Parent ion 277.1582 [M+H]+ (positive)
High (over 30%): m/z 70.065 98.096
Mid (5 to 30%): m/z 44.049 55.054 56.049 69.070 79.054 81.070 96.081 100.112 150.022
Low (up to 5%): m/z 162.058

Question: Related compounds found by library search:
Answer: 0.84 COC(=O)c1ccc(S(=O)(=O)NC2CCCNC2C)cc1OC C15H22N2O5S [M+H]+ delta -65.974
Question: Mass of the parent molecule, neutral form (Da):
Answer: 276.1508
Question: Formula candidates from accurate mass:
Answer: C12H24N2O3S (+0.6 ppm), C20H20O (-1.8 ppm), C12H22ClFN4 (-2.8 ppm), C13H17FN6 (+3.8 ppm); 8 CHNOPSFCl formulas within 5 ppm
Question: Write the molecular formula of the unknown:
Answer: C12H24N2O3S
Question: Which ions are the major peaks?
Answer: 150.022 C4H8NO3S+; 98.096 C6H12N+; 70.065 C4H8N+; 55.054 C4H7+; 44.049 C2H6N+
Question: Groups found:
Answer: alcohol; sulfonamide; pyrrolidine
Question: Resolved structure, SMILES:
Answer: O=S(=O)(N1CCCCCC1)N1CCCC1CCO
Question: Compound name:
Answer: 2-[1-(azepane-1-sulfonyl)pyrrolidin-2-yl]ethan-1-ol
Question: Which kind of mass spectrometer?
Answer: Orbitrap ID-X
Question: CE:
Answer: 60% (normalized)
